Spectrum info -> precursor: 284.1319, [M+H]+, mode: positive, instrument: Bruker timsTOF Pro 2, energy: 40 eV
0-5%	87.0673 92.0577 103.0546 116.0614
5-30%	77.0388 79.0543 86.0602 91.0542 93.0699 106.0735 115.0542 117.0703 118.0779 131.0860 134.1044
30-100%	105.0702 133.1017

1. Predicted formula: C14H21NO3S
2. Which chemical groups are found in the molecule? sulfonamide; benzene ring; morpholine
3. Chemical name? 4-[2-methyl-5-(propan-2-yl)benzenesulfonyl]morpholine
4. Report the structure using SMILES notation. Cc1ccc(C(C)C)cc1S(=O)(=O)N1CCOCC1
